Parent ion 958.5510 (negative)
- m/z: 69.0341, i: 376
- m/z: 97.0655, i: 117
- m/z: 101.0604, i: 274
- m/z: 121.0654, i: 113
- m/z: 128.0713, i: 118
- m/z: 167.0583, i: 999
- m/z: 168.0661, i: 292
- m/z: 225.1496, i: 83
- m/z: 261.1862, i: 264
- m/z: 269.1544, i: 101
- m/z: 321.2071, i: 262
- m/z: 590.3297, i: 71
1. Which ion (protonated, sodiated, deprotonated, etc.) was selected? [M+HCOO]-
2. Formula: C51H79NO13
3. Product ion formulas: 101.0604 C5H9O2-, 97.0655 C6H9O-, 69.0341 C4H5O-
4. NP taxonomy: Polyketides; Macrolides
5. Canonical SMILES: COC1CC2CCC(C)C(O)(O2)C(=O)C(=O)N2CCCCC2C(=O)OC(C(C)CC2CCC(O)C(OC)C2)CC(=O)C(C)C=C(C)C(O)C(OC)C(=O)C(C)CC(C)C=CC=CC=C1C
6. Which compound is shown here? Rapamycin
7. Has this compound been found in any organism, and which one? Streptomyces hygroscopicus, Streptomyces rapamycinicus, Streptomyces iranensis
8. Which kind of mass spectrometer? Orbitrap ID-X
9. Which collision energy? merged NCE 15/20/60
